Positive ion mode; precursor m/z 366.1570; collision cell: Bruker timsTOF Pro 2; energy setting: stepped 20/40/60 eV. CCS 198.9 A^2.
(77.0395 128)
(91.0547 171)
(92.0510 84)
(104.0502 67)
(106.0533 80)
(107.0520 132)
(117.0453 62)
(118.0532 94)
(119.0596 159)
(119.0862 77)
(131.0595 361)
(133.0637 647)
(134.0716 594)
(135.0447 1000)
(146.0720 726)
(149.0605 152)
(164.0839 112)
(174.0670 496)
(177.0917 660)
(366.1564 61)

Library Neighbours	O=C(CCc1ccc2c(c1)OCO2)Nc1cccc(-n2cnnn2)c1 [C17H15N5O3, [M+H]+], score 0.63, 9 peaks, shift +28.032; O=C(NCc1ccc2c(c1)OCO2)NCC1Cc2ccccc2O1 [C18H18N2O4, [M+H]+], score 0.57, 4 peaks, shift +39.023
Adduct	[M+H]+
Formula	C19H19N5O3
Fragments	177.0917 C11H13O2+, 135.0447 C8H7O2+, 133.0637 C9H9O+
Diagnostic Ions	91.0547 = benzyl/tropylium; 77.0395 = phenyl
Groups	amide, benzene ring
Smiles	CC1(C)Cc2cccc(OCC(=O)Nc3cccc(-n4cnnn4)c3)c2O1
